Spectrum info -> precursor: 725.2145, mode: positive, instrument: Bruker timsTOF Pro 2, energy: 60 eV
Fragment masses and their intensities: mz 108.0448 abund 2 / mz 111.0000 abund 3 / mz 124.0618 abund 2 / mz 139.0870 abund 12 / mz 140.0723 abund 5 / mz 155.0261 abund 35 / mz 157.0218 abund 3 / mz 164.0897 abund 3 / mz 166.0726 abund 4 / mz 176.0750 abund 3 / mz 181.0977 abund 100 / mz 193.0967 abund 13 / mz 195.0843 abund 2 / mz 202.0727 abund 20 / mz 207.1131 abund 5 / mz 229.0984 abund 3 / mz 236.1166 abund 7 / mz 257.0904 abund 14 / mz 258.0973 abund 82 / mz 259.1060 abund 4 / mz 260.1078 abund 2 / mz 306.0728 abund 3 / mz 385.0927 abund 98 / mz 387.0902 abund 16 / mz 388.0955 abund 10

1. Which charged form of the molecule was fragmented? [2M+H]+
2. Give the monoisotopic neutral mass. 362.1033
3. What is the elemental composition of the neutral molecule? C18H19ClN2O4
4. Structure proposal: COc1ccc(NC(C)=O)cc1NC(=O)C(C)Oc1cccc(Cl)c1
